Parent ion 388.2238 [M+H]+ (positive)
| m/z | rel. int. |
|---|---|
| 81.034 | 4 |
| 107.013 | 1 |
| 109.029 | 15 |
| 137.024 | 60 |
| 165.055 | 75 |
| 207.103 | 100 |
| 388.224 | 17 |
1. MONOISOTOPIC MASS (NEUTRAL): 387.2158
2. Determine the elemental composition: C21H29N3O4
3. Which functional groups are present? amide; benzene ring; morpholine; pyrazole
4. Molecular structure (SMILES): Cc1cnn(CC2CN(C(=O)c3ccc(OCCC)c(OCC)c3)CCO2)c1
5. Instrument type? Bruker timsTOF Pro 2
6. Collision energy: 20/40/60 eV combined
7. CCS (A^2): 203.0
